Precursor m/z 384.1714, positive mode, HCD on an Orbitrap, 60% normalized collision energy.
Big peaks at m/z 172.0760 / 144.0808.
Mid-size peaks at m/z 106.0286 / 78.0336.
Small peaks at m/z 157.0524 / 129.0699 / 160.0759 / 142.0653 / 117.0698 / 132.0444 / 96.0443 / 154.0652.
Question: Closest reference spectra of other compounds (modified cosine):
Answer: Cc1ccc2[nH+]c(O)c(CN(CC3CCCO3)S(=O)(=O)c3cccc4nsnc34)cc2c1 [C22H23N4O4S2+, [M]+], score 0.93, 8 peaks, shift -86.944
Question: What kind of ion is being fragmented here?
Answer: [M+H]+
Question: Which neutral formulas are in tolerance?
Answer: C15H23FN7O2P (+1.7 ppm), C24H21N3O2 (+1.9 ppm), C14H28ClFN5O2P (-3.1 ppm), C16H31ClNO5P (+3.4 ppm); 42 CHNOPSFCl formulas within 5 ppm
Question: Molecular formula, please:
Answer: C24H21N3O2
Question: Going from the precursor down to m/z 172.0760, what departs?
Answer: C13H12N2O
Question: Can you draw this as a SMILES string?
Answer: Cc1ccccc1N(Cc1cc2cccc(C)c2[nH]c1=O)C(=O)c1cccnc1
